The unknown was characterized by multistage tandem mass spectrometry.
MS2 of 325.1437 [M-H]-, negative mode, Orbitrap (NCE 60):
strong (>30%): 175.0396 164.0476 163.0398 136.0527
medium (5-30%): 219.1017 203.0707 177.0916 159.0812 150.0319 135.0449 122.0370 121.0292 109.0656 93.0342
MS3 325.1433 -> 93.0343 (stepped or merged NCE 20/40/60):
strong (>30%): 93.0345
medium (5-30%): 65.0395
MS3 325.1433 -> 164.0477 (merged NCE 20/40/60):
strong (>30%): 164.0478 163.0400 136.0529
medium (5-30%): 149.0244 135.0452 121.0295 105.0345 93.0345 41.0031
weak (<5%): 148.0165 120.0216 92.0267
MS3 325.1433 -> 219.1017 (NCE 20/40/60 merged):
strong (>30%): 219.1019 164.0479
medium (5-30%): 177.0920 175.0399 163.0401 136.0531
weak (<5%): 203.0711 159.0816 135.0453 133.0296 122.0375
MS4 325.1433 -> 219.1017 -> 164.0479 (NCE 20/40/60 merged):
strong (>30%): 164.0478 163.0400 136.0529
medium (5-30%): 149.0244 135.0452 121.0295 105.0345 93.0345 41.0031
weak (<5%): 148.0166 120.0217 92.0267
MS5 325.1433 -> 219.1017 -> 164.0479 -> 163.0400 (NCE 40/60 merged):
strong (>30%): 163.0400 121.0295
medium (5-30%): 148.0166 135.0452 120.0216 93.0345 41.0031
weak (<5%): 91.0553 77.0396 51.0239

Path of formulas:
C20H21O4- -(C14H16O3)-> C6H5O-
C20H21O4- -(C11H13O)-> C9H8O3-
C20H21O4- -(C7H6O)-> C13H15O3- -(C4H7)-> C9H8O3- -(H)-> C9H7O3-
1. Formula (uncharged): C20H22O4
2. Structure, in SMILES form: C(CC(=O)c1ccc(O)c(CC=C(C)C)c1O)c1ccc(O)cc1
